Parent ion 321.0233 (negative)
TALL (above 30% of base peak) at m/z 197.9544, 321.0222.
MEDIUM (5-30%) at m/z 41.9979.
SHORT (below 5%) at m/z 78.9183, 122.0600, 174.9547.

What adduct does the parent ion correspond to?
[M-H]-
Molecular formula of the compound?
C14H15BrN2O2
Peak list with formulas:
197.9544 C7H5BrNO-; 78.9183 Br-; 41.9979 CNO-
Can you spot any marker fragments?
78.9183 = bromide, 41.9979 = cyanate
How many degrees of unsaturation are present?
8
What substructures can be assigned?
amide, lactam, benzene ring, aryl bromide
Proposed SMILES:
O=C(NC1CC(=O)N(C2CC2)C1)c1ccc(Br)cc1
Instrument:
Orbitrap ID-X
Collision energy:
NCE 20%
